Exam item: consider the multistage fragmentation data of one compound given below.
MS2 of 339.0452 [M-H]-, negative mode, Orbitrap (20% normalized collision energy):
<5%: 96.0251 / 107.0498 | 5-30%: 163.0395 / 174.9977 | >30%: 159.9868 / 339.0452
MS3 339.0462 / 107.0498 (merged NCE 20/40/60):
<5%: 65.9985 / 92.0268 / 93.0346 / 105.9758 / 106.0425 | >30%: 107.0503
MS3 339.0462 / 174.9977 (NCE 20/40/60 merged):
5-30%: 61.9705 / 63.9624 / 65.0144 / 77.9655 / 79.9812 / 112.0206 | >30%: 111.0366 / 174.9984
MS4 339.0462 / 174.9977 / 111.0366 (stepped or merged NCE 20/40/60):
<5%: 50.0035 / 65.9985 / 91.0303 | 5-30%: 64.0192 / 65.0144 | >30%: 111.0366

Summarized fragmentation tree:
C14H12FN2O5S-, minus C7H5FN2O4S gives C7H7O-
Q: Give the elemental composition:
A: C14H13FN2O5S
Q: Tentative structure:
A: O=C(O)C(Cc1ccc(O)cc1)NS(=O)(=O)c1cncc(F)c1
